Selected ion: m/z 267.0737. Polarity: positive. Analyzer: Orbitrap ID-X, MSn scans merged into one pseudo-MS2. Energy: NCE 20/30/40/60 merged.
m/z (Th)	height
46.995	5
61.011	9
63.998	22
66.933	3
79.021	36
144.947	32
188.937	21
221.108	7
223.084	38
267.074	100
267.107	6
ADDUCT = [M+Na]+
NEUTRAL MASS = 244.0848
FORMULA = C13H12N2O3
FRAGMENTS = 223.084 C12H12N2NaO+
NEUTRAL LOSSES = CO2 (carbon dioxide) to 223.084
GROUPS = carboxylic acid; benzene ring; imidazole
SMILES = O=C(O)c1nc(-c2ccccc2)n2c1COCC2
